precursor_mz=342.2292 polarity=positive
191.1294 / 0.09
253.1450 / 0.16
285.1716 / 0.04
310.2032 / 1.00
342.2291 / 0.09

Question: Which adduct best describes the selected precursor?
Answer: [M+H]+
Question: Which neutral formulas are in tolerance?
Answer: C19H27N5O (+1.1 ppm), C17H32N3O2P (-3.8 ppm), C12H32N5O4P (+8.0 ppm); 19 CHNOPSFCl formulas within 10 ppm
Question: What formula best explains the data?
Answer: C19H27N5O
Question: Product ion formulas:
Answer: 310.2032 C18H24N5+, 285.1716 C16H21N4O+, 253.1450 C15H17N4+, 191.1294 C10H15N4+
Question: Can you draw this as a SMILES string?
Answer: COC(C)c1cccc(NCc2cnc(N3CCN(C)CC3)nc2)c1
Question: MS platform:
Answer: Bruker timsTOF Pro 2
Question: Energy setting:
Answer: 20 eV
Question: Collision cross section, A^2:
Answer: 175.9
